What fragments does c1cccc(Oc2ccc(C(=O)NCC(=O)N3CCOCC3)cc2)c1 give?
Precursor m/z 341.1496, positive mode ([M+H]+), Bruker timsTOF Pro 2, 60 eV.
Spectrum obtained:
s [above 30% of base peak]:
197.0597 [C13H9O2+], 141.0701 [C11H9+], 115.0542
m [5-30%]:
197.0644, 169.0657 [C12H9O+], 168.0571 [C12H8O+], 88.0757 [C4H10NO+]
w [below 5%]:
121.0288 [C7H5O2+], 77.0384 [C6H5+], 70.0655 [C4H8N+]
